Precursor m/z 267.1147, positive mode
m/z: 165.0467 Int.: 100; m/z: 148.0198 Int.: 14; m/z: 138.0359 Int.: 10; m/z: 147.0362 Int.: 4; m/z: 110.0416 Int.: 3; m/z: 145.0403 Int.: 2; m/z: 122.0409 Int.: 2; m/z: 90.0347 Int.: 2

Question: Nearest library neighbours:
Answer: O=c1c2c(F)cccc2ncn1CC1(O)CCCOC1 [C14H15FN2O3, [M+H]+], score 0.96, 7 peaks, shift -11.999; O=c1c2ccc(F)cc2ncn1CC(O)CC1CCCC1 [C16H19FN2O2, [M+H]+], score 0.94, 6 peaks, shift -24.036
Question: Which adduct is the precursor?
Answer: [M+H]+
Question: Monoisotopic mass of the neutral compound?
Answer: 266.1067
Question: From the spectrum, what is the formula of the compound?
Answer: C13H15FN2O3
Question: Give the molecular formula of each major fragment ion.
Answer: 165.0467 C8H6FN2O+, 148.0198 C8H3FNO+, 147.0362 C8H4FN2+
Question: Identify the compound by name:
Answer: 3-(3-ethoxy-2-hydroxypropyl)-5-fluoro-3,4-dihydroquinazolin-4-one
Question: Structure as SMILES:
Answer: CCOCC(O)Cn1cnc2cccc(F)c2c1=O
Question: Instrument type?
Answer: Bruker timsTOF Pro 2
Question: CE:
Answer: 40 eV
Question: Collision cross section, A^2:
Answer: 155.0
